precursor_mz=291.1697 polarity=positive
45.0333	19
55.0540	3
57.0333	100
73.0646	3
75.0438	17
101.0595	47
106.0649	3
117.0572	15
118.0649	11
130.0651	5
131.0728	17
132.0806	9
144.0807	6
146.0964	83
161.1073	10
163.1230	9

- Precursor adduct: [M+H]+
- Give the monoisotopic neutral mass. 290.1630
- Which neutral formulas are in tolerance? C16H22N2O3 (-2.1 ppm), C11H22F4N2O2 (+2.4 ppm), C9H19FN8O2 (+3.2 ppm), C16H25ClF2 (+3.9 ppm); 8 CHNOPSFCl formulas within 5 ppm
- What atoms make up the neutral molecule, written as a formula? C16H22N2O3
- Annotate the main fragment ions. 146.0964 C10H12N+; 101.0595 C5H9O2+; 57.0333 C3H5O+
- Loss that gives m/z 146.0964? C6H11NO3
- Identify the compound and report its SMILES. O=C(C1OCCOC1C)N1CCC(c2ccccn2)CC1
- Instrument: Orbitrap ID-X
- Which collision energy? NCE 60
